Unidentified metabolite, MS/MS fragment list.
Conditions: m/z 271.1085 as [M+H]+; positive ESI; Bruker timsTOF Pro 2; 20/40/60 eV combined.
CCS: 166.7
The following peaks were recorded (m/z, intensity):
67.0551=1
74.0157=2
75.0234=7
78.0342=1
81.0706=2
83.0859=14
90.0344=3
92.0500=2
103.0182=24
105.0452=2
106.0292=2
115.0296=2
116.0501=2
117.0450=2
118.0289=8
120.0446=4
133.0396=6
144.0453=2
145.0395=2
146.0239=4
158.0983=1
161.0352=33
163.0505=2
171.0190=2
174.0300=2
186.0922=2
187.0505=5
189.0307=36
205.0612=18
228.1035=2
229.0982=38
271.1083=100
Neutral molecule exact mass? 270.1004. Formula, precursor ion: C15H15N2O3+. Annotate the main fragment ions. 229.0982 C13H13N2O2+; 189.0307 C9H5N2O3+; 161.0352 C8H5N2O2+. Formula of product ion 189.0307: C9H5N2O3+. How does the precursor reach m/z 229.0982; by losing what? C2H2O. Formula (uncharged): C15H14N2O3. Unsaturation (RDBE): 10. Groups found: amide; imide; benzene ring. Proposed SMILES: O=C(CC1C=CCC1)Nc1ccc2c(c1)C(=O)NC2=O.
